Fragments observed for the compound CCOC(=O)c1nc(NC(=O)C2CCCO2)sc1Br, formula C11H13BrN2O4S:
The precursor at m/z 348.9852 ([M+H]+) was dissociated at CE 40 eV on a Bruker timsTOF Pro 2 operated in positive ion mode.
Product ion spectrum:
strong (>30%): 71.0502 [C4H7O+] 204.9075 [C4H2BrN2OS+] 302.9442 [C9H8BrN2O3S+]
medium (5-30%): 176.9130 [C3H2BrN2S+]
weak (<5%): 97.9941 250.9486 [C6H8BrN2O2S+] 274.9507 [C8H8BrN2O2S+]
